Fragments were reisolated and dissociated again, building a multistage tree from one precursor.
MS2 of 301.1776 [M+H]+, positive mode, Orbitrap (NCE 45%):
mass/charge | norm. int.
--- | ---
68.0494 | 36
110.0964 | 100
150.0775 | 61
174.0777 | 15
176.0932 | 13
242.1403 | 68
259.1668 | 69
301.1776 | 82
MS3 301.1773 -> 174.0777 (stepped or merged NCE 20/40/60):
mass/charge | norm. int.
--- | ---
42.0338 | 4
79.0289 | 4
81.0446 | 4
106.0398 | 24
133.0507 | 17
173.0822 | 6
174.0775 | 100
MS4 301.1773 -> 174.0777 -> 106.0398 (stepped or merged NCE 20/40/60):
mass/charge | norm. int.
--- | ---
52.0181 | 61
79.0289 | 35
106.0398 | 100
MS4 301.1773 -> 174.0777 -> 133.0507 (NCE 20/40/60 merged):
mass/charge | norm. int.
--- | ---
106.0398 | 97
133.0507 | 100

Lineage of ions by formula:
C15H21N6O+ -(C7H13NO)-> C8H8N5+ -(C2H3N)-> C6H5N4+
{"formula": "C15H20N6O", "smiles": "CC(=O)N1CC2CC(C)N(c3ncnc4ncn(C)c34)C2C1"}
